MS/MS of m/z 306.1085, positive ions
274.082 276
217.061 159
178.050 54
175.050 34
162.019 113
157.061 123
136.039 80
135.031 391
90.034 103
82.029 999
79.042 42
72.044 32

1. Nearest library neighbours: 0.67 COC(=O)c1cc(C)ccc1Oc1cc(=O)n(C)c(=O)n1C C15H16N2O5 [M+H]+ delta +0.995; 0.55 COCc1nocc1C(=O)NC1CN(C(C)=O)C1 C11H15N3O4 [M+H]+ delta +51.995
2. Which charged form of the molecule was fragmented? [M+H]+
3. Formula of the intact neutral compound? C14H15N3O5
4. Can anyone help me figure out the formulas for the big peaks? 274.082 C13H12N3O4+, 217.061 C11H9N2O3+, 157.061 C6H9N2O3+, 135.031 C7H5NO2+, 90.034 C6H4N+
5. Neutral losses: CH4O (methanol) to 274.082
6. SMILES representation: COC(=O)Nc1cccc(Oc2cc(=O)n(C)c(=O)n2C)c1
7. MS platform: Orbitrap ID-X
8. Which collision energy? 60% (normalized)
